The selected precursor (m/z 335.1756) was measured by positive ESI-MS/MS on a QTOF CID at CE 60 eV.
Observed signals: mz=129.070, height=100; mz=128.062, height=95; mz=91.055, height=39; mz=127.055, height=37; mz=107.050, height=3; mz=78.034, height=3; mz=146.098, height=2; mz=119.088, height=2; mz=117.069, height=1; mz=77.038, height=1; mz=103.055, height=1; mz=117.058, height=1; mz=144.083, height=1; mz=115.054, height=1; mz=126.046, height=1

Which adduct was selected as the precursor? [M+H]+
Which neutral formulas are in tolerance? C12H24FN6O2P (+0.3 ppm), C21H22N2O2 (+0.6 ppm), C15H27ClN2O4 (+7.1 ppm), C16H28FO4P (-7.8 ppm); 40 CHNOPSFCl formulas within 10 ppm
What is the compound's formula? C21H22N2O2
Which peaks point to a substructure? 91.055 = benzyl/tropylium
Putative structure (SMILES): CC(NC(=O)NC1C2Cc3ccccc3C21)C1COc2ccccc21
